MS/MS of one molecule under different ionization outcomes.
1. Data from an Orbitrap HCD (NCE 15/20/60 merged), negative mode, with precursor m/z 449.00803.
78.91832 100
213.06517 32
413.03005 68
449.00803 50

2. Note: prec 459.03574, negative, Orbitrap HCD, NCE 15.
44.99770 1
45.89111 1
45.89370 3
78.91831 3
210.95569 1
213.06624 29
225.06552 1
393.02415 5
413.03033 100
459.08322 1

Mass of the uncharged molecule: 414.0386 from 449.00803 as [M+Cl]-, 414.0375 from 459.03574 as [M+HCOO]-.
Question: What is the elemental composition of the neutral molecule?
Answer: C20H16BrFN2O2
Question: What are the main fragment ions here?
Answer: from the [M+Cl]- precursor, 413.03005 C20H15BrFN2O2-, 78.91832 Br-
Question: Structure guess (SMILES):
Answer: Cn1cc(C(=O)NC2CC2c2ccc(Br)c(F)c2)c2ccccc2c1=O
